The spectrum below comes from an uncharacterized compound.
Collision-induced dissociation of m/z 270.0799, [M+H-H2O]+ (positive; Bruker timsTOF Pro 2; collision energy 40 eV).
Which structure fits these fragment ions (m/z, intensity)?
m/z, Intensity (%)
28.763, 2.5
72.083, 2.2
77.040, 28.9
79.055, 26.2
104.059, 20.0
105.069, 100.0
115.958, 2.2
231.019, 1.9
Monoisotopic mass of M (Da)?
287.0827
Peaks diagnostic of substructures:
77.040 = phenyl
State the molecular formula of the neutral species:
C12H17NO5S
Index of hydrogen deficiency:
5
Groups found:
carboxylic acid; alcohol; sulfonamide; benzene ring
What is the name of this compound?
2-(2-ethylbenzenesulfonamido)-4-hydroxybutanoic acid
Proposed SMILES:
CCc1ccccc1S(=O)(=O)NC(CCO)C(=O)O
